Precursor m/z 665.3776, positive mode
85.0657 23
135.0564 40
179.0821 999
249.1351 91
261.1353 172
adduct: [2M+H]+
neutral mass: 332.1848
formula: C17H24N4O3
fragments: 261.1353 C13H17N4O2+, 249.1351 C12H17N4O2+, 179.0821 C9H11N2O2+
groups: amide; nitrile; pyrazole
smiles: CC1Cc2c(C(=O)N(CCC#N)C3CCOCC3)n[nH]c2C(C)O1
instrument: Bruker timsTOF Pro 2
collision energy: 60 eV
ccs: 253.7
